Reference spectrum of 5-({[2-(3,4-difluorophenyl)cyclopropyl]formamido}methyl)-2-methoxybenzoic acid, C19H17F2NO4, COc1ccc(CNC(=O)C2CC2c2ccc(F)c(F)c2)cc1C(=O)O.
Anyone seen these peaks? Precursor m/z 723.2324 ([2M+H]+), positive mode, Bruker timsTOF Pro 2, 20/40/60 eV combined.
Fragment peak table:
strong (>30%): 165.0551 344.1096
medium (5-30%): 135.0446 153.0549 181.0460
weak (<5%): 133.0286 210.0727
Collision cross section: 243.5
